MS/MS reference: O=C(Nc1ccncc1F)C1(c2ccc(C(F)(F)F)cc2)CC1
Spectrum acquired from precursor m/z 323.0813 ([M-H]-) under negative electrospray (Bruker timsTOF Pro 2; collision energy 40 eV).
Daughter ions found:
Abundant (>30%): m/z 111.0368, 133.0404, 303.0753
Less abundant (5-30%): m/z 119.0255, 165.0514, 165.0552, 183.0426, 222.0507, 222.0551, 243.0573, 282.0597, 283.0673
